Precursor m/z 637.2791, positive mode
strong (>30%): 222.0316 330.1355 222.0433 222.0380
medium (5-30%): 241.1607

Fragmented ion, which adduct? [2M+Na]+. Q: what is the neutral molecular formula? C16H22ClN3O. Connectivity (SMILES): Cc1nn(CC(=O)N2CC3(CCC3)C2C2CC2)c(C)c1Cl. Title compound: 2-(4-chloro-3,5-dimethyl-1H-pyrazol-1-yl)-1-{1-cyclopropyl-2-azaspiro[3.3]heptan-2-yl}ethan-1-one. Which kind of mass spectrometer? Bruker timsTOF Pro 2. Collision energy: 60 eV. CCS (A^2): 254.5.
